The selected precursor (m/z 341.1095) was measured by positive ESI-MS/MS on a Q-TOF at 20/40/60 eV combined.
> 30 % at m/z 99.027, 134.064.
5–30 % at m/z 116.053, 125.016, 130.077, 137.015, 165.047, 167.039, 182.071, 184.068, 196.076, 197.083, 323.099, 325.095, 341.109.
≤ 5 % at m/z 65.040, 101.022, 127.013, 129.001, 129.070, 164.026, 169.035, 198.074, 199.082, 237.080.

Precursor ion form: [M+H]+. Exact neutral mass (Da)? 340.1012. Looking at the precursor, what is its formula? C16H22ClN2O2S+. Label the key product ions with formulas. 323.099 C16H20ClN2OS+; 134.064 C5H12NOS+; 99.027 C5H7S+. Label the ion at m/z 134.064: C5H12NOS+. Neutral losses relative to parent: H2O (water) to 323.099. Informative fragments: 125.016 = chlorobenzyl. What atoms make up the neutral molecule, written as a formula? C16H21ClN2O2S. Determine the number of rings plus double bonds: 7. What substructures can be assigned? alcohol, urea, thioether, benzene ring, aryl chloride. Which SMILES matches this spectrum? O=C(NCC1(O)CCSC1)NCC1(c2ccc(Cl)cc2)CC1.
